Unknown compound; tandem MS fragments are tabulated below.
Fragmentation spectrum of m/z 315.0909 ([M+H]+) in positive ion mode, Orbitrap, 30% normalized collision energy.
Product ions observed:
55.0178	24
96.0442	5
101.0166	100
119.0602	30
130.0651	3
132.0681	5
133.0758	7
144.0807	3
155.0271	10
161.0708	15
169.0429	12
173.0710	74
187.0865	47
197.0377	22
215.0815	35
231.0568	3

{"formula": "C15H14N4O2S", "groups": "amide; benzene ring; thiazole", "smiles": "O=C(CCCc1nc(-c2ccccc2)no1)Nc1nccs1"}
